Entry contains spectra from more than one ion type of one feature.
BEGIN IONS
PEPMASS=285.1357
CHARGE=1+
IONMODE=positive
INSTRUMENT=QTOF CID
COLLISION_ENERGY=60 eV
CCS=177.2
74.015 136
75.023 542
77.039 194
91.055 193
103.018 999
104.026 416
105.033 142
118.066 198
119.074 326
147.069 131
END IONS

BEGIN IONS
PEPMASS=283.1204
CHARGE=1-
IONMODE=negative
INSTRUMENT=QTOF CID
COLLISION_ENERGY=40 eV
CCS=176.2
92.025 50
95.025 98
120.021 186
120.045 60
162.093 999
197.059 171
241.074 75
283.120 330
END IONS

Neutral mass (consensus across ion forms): 284.1284 from 285.1357 as [M+H]+; 284.1277 from 283.1204 as [M-H]-
{"formula": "C15H16N4O2", "fragments": "from the [M-H]- precursor, 241.074 C12H9N4O2-, 162.093 C10H12NO-, 120.045 C7H6NO-, 120.021 C5H2N3O-, 92.025 C4H2N3-", "smiles": "CC(C)NC(=O)c1ccc(C(=O)Nc2cnccn2)cc1"}
